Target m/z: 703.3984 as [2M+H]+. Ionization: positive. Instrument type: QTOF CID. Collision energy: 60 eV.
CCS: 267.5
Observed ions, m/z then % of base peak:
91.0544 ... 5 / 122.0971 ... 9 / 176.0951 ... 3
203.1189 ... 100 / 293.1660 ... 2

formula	C21H25N3O2
diagnostic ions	91.0544 = benzyl/tropylium
smiles	CC(Nc1ccc(N2CCCC2=O)cc1)C(=O)N(C)Cc1ccccc1
